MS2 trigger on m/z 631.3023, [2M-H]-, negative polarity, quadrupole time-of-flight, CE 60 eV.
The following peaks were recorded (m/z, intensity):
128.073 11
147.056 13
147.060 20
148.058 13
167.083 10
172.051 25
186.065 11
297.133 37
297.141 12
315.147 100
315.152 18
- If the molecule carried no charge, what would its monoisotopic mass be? 316.1535
- Which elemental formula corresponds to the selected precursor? C32H39N8O6-
- Which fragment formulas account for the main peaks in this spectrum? 315.147 C16H19N4O3-, 172.051 C9H6N3O-, 147.056 C8H7N2O-
- State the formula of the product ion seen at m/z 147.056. C8H7N2O-
- Give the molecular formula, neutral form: C16H20N4O3
- What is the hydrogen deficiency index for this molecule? 9
- Detected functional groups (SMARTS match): amide, benzene ring, imidazole
- Please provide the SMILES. CNC(=O)C1(NC(=O)c2ccc3[nH]c(=O)n(C)c3c2)CCCC1
- Title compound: 3-methyl-N-[1-(methylcarbamoyl)cyclopentyl]-2-oxo-2,3-dihydro-1H-1,3-benzodiazole-5-carboxamide
